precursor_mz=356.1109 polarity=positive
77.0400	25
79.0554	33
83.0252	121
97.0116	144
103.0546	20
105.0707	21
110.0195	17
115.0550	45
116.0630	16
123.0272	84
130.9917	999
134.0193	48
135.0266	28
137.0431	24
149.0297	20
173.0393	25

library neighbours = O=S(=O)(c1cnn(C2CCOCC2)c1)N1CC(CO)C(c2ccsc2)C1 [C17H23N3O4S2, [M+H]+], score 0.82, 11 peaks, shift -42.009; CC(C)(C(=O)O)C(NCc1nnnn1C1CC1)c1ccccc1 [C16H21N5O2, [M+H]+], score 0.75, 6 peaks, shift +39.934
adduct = [M+H]+
formula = C15H21N3O3S2
fragments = 134.0193 C8H6S+, 130.9917 C3H3N2O2S+, 123.0272 C7H7S+, 97.0116 C5H5S+
smiles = CC(C)n1cc(S(=O)(=O)N2CC(CO)C(c3ccsc3)C2)cn1
instrument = Bruker timsTOF Pro 2
collision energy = 60 eV
ccs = 181.8
